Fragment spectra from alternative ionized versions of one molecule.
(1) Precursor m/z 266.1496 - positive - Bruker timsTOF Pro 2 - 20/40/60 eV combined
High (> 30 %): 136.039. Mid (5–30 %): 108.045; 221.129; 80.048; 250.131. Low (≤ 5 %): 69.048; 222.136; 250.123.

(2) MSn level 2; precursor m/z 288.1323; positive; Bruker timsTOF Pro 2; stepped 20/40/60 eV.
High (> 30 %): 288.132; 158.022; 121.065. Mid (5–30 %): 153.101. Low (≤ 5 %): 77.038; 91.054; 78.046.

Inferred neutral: 265.1423 from 266.1496 as [M+H]+; 265.1431 from 288.1323 as [M+Na]+
formula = C13H19N3O3
fragments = from the [M+H]+ precursor, 250.131 C13H18N2O3+, 221.129 C12H17N2O2+, 136.039 C7H6NO2+, 108.045 C6H6NO+, 80.048 C5H6N+
smiles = CCCCN(CC(N)=O)C(=O)c1ccc(C)[nH]c1=O
